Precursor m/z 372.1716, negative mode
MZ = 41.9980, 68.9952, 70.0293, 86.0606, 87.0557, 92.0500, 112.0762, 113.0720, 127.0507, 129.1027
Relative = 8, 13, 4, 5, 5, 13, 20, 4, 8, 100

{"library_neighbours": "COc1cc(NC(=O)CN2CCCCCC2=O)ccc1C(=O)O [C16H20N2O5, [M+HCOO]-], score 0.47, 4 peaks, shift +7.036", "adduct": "[M-H]-", "formula": "C20H24FN3O3", "fragments": "129.1027 C6H13N2O-; 127.0507 C5H7N2O2-; 112.0762 C6H10NO-; 92.0500 C6H6N-; 87.0557 C3H7N2O-; 86.0606 C4H8NO-; 70.0293 C3H4NO-; 41.9980 CNO-", "smiles": "N(C(=O)NCc1cccc(Oc2ccccc2F)c1)C(C)C(=O)NCCC", "instrument": "Orbitrap ID-X", "collision_energy": "NCE 60%"}
